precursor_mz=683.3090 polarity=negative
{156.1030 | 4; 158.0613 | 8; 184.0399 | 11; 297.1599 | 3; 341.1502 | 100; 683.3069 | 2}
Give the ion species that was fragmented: [2M-H]-. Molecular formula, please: C19H22N2O4. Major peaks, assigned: 341.1502 C19H21N2O4-; 297.1599 C18H21N2O2-; 184.0399 C11H6NO2-; 158.0613 C10H8NO-; 156.1030 C8H14NO2-. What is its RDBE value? 10. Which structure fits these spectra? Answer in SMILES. O=C(O)CC1CCCN(C(=O)Cn2ccc(=O)c3ccccc32)CC1. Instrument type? Bruker timsTOF Pro 2. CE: stepped 20/40/60 eV. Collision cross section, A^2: 251.2.
